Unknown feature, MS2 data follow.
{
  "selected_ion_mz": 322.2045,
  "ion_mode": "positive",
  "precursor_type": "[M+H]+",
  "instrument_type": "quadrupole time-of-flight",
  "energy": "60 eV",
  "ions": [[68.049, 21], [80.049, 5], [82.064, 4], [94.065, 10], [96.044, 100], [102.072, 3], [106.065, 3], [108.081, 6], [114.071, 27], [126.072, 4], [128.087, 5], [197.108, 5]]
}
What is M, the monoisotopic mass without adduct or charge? 321.1965. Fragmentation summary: 114.071 C6H9FN+; 108.081 C7H10N+; 96.044 C5H6NO+; 94.065 C6H8N+; 68.049 C4H6N+. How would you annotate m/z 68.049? C4H6N+. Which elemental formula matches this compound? C16H24FN5O. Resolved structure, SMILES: Cc1cc(CN2CC(F)CC2CN(C)CCn2ccnc2)on1.
